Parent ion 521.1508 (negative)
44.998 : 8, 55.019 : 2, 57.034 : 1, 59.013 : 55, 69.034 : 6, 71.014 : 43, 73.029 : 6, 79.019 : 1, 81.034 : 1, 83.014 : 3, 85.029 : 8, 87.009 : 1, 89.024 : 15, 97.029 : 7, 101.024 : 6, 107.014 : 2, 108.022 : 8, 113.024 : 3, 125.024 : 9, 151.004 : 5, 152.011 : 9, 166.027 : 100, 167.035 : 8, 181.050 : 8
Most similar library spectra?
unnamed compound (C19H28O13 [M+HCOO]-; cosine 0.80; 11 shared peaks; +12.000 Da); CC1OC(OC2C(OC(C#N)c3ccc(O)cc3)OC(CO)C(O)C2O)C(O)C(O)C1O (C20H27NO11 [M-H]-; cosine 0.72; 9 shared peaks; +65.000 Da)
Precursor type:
[M+HCOO]-
Formulas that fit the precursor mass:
C20H28O13 (-0.8 ppm), C30H24ClF3 (+1.5 ppm), C15H28F4O12 (+1.9 ppm), C21H28F3N2O3PS (+3.3 ppm); 175 CHNOPSFCl formulas within 5 ppm
State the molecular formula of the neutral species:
C20H28O13
What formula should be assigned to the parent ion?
C21H29O15-
Which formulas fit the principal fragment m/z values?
166.027 C8H6O4-; 71.014 C3H3O2-; 59.013 C2H3O2-
Mass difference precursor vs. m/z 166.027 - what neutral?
C13H23O11
Which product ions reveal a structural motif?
59.013 = acetate or sugar cross-ring ion
Write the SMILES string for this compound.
COC(=O)c1ccc(OC)cc1OC1OC(COC2OCC(O)C(O)C2O)C(O)C(O)C1O
Identify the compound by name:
Primeverin
MS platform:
Orbitrap ID-X
Collision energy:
NCE 60%
